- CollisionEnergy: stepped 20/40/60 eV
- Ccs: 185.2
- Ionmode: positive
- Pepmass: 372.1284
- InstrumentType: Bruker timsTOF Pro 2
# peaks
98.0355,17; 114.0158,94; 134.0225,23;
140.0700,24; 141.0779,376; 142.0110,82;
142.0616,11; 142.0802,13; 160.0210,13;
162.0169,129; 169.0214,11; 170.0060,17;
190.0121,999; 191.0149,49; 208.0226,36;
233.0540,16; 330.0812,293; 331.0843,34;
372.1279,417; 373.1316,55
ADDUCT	[M+H]+
FORMULA	C15H16F3N5O3
FRAGMENTS	330.0812 C12H11F3N5O3+, 190.0121 C7H3F3NO2+, 162.0169 C6H3F3NO+
NEUTRAL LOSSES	C3H6 (propene) to 330.0812
GROUPS	amide; pyridine; trifluoromethyl
SMILES	CC(C)Oc1nc(C(F)(F)F)ccc1C(=O)N1CCn2c(n[nH]c2=O)C1
